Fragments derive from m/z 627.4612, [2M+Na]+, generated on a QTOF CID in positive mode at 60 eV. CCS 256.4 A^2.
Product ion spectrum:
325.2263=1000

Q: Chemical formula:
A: C19H30N2O
